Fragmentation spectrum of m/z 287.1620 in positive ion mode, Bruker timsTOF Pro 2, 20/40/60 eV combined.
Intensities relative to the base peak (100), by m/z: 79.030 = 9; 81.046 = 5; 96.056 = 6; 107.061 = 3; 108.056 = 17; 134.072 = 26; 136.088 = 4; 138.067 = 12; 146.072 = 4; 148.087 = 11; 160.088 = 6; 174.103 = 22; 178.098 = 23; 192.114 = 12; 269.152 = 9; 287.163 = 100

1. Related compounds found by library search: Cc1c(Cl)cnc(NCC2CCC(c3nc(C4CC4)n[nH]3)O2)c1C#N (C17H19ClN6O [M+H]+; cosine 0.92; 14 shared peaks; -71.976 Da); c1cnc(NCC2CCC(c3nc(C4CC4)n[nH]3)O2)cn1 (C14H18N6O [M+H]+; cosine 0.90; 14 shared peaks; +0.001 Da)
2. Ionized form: [M+H]+
3. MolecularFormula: C14H18N6O
4. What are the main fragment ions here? 178.098 C9H12N3O+, 174.103 C10H12N3+, 138.067 C6H8N3O+, 134.072 C7H8N3+, 108.056 C5H6N3+
5. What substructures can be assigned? pyrimidine
6. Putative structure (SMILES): c1cnc(NCC2CCC(c3nc(C4CC4)n[nH]3)O2)nc1
